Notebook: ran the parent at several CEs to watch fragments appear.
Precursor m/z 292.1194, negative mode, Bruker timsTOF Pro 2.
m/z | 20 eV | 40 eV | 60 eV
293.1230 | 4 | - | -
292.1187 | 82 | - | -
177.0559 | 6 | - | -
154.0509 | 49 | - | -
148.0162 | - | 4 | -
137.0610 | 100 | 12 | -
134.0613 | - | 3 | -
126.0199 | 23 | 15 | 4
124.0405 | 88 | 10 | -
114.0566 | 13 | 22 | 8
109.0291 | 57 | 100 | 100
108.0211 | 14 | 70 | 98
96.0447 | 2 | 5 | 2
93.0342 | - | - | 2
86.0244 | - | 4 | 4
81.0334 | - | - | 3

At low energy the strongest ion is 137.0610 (C8H9O2-), but at high energy 109.0291 (C6H5O2-) outgrows it.
By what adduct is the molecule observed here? [M-H]-. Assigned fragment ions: 154.0509 C7H8NO3-, 137.0610 C8H9O2-, 126.0199 C5H4NO3-, 124.0405 C6H6NO2-, 114.0566 C5H8NO2-, 109.0291 C6H5O2-, 108.0211 C6H4O2-. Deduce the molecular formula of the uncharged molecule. C15H19NO5. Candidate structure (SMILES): O(CC(=O)NC1(C(=O)O)CCC1)c1ccccc1OCC.
